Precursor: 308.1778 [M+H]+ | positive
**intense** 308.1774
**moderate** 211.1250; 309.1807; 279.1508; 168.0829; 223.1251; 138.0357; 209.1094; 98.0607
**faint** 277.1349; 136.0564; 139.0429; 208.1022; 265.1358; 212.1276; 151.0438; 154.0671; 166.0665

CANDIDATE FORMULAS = C13H23F2N3O3 (-0.7 ppm), C14H27FNO3P (-2.4 ppm), C16H22FN3O2 (+3.0 ppm), C16H25N3OS (-4.3 ppm), C9H19F2N9O (+8.0 ppm); 17 CHNOPSFCl formulas within 10 ppm
FORMULA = C16H22FN3O2
FRAGMENTS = 279.1508 C15H20FN2O2+; 277.1349 C15H18FN2O2+; 223.1251 C12H16FN2O+; 211.1250 C11H16FN2O+; 209.1094 C11H14FN2O+; 168.0829 C9H11FNO+; 138.0357 C7H5FNO+; 98.0607 C5H8NO+
GROUPS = amide, methoxy, secondary amine, aniline nitrogen, benzene ring, piperazine, pyrrolidine
SMILES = COc1cc(F)ccc1N1CCN(C(=O)C2CCNC2)CC1
INSTRUMENT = Bruker timsTOF Pro 2
COLLISION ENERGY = 20/40/60 eV combined
CCS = 180.5
